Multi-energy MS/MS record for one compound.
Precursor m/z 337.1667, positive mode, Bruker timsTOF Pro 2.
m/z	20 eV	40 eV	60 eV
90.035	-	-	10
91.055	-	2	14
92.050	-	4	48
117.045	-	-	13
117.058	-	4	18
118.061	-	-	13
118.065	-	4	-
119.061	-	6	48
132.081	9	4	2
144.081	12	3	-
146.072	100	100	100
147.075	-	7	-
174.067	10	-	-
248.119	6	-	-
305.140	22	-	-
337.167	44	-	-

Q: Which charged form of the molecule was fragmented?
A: [M+H]+
Q: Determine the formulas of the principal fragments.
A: 305.140 C18H17N4O+, 146.072 C8H8N3+, 144.081 C10H10N+, 117.058 C8H7N+, 117.045 C7H5N2+, 92.050 C6H6N+, 91.055 C7H7+, 90.035 C6H4N+
Q: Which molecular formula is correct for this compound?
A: C19H20N4O2
Q: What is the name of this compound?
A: 1-(3-methoxy-3-phenylazetidin-1-yl)-2-{5-methyl-1H-pyrazolo[3,4-b]pyridin-1-yl}ethan-1-one
Q: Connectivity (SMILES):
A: COC1(c2ccccc2)CN(C(=O)Cn2ncc3cc(C)cnc32)C1
